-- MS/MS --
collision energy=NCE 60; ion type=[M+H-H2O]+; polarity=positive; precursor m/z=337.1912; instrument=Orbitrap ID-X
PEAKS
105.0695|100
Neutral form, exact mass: 354.1943
So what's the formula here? C21H26N2O3
What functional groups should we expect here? amide, alcohol, benzene ring, pyridine
Q: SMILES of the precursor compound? Cc1ccc(Cn2cccc(NC(=O)CC3(O)CCCCC3)c2=O)cc1
